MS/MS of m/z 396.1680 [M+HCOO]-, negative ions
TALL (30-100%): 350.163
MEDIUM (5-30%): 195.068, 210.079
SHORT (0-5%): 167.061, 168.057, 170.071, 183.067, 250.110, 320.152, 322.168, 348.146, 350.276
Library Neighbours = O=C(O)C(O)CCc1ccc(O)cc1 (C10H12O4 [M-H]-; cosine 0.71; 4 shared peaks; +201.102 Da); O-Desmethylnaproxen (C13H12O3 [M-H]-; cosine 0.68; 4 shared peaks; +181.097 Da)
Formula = C19H21N5O2
Neutral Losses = CH2O2 (formic acid from the adduct) to 350.163
Smiles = OC1C2CC(CNc3ccc4nnc(-c5ccccc5)n4n3)C(C2)C1O
Instrument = Bruker timsTOF Pro 2
Collision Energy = stepped 20/40/60 eV
Ccs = 194.3
